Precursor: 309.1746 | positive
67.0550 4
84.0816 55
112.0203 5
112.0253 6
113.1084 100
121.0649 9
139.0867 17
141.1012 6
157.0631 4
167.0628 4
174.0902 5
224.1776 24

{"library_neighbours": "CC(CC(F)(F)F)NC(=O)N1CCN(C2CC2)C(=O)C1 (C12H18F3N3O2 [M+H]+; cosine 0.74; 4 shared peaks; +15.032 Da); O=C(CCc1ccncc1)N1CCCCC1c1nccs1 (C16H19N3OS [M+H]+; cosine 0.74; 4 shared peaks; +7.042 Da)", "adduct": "[M+H]+", "formula": "C15H24N4OS", "fragments": "224.1776 C12H22N3O+; 113.1084 C6H13N2+; 84.0816 C5H10N+", "smiles": "C1(C(N)C(=O)N2CCN(C(C)c3nccs3)CC2)CCC1", "instrument": "Bruker timsTOF Pro 2", "collision_energy": "40 eV", "ccs": "171.2"}
